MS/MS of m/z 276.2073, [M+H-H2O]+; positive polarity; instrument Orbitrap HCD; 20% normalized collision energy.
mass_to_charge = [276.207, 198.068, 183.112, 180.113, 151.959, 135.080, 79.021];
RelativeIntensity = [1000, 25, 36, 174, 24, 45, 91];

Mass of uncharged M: 293.2103
Candidate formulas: C16H27N3O2 (+0.9 ppm), C9H27N9S (-1.4 ppm), C13H28FN3O3 (-3.0 ppm), C11H28ClN7 (+3.8 ppm), C14H32NO3P (-4.7 ppm)
Formula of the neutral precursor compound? C16H27N3O2
Can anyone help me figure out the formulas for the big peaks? 180.113 C9H14N3O+
Give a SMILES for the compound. C1CC(n2cnc(CC(CCCN)C(=O)O)c2)CCC1C
